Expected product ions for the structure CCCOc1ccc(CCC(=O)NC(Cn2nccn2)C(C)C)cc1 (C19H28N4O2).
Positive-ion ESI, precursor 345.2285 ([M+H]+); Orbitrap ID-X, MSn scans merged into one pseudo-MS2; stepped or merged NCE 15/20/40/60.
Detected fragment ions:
Ion m/z	Abundance %
155.129	100
107.049	78
276.196	62
345.228	56
70.040	32
86.096	19
149.096	18
138.102	13
69.070	12
41.039	5
95.049	4
77.038	4
